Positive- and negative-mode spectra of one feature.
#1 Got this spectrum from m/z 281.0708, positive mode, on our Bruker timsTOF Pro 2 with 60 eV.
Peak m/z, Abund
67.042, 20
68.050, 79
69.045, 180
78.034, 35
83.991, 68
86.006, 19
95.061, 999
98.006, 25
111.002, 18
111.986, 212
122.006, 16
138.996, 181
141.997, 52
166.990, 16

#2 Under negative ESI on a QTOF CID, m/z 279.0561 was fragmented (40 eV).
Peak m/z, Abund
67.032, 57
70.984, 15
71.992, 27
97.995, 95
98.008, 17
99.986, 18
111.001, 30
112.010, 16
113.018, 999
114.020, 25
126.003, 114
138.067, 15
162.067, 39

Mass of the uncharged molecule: 280.0635 from 281.0708 as [M+H]+; 280.0634 from 279.0561 as [M-H]-.
Based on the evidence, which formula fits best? C11H12N4O3S. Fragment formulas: from the [M-H]- precursor, 126.003 C5H4NOS-, 113.018 C4H5N2S-, 111.001 C4H3N2S-, 67.032 C3H3N2-. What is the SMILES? CC(C(=O)NCc1nc(C(=O)O)cs1)n1cccn1.
